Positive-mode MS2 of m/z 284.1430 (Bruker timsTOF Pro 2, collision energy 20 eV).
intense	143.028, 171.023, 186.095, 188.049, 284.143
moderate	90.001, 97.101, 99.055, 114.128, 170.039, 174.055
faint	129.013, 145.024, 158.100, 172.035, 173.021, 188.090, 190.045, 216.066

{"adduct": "[M+H]+", "formula": "C13H21N3O2S", "smiles": "Cc1noc(CSCC(=O)NC2CCC(C)CC2)n1"}
